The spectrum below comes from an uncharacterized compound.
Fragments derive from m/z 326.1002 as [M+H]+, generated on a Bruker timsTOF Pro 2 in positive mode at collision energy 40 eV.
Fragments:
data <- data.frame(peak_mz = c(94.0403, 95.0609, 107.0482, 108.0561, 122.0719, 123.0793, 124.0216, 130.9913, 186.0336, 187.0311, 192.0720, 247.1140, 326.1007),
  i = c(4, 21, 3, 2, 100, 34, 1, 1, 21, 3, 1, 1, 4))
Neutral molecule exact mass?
325.0919
Report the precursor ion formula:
C14H20N3O2S2+
Which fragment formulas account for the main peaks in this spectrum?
122.0719 C6H8N3+; 95.0609 C5H7N2+; 94.0403 C4H4N3+
Fragment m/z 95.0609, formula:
C5H7N2+
The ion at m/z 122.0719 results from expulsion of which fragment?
C8H12O2S2
Best-fit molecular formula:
C14H19N3O2S2
What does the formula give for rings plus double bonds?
7
Groups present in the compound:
aniline nitrogen; sulfonamide; thiophene; pyrimidine
Putative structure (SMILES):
CC(C)(C)c1ccc(S(=O)(=O)Nc2cnc(CC)nc2)s1
